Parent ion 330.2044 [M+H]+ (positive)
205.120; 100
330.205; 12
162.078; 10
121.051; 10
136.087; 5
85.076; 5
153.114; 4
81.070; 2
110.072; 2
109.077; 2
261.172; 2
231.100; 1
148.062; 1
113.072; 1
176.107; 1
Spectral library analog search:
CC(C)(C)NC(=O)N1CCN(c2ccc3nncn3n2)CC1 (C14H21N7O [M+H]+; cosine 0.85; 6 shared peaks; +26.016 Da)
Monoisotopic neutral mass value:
329.1964
Identify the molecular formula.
C16H23N7O
Report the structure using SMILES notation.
O=C(NC1CCCCC1)N1CCN(c2ccc3nncn3n2)CC1
Instrument:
Bruker timsTOF Pro 2
CE:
40 eV
Collision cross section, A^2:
180.6
